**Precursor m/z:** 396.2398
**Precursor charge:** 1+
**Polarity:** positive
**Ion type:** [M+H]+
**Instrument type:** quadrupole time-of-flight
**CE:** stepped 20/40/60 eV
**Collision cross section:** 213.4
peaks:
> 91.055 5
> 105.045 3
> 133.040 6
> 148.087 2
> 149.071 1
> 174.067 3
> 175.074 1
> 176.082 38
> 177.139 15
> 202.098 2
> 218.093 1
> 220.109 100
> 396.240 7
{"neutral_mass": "395.2321", "precursor_ion": "C22H30N5O2+", "fragments": "220.109 C11H14N3O2+; 177.139 C11H17N2+; 176.082 C9H10N3O+; 133.040 C7H5N2O+; 91.055 C7H7+", "formula": "C22H29N5O2", "rdbe": "11", "smiles": "Cc1nc(N2CCOCC2)ccc1NC(=O)N1CCN(Cc2ccccc2)CC1"}
